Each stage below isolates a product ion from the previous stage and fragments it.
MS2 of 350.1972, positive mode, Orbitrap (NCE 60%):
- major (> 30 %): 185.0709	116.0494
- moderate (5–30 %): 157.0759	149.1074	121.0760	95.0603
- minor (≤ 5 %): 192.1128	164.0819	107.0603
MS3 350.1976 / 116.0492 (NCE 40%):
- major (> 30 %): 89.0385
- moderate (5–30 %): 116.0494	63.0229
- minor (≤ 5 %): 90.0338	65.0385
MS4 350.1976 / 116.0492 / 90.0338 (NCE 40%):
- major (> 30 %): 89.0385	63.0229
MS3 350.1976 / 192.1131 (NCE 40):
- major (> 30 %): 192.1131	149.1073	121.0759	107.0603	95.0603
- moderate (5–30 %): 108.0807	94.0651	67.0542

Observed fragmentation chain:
C20H24N5O+, minus C12H18N4O gives C8H6N+, minus C2H2 gives C6H4N+
C20H24N5O+, minus C10H10N2 gives C10H14N3O+
Q: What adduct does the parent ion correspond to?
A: [M+H]+
Q: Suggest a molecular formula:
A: C20H23N5O
Q: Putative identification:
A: 4-(1-methyl-1H-pyrazol-5-yl)-1-(1-methyl-3-phenyl-1H-pyrazole-5-carbonyl)piperidine
Q: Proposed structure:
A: Cn1nc(-c2ccccc2)cc1C(=O)N1CCC(c2ccnn2C)CC1
